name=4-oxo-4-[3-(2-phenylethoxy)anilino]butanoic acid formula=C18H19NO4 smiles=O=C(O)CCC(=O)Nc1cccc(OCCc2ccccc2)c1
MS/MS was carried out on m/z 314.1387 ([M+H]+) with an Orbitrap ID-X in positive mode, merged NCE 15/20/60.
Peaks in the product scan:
55.0175 3
73.0279 2
79.0538 13
95.0487 3
101.0230 4
103.0538 9
105.0695 100
110.0598 2
214.1226 37
296.1282 50
314.1383 8
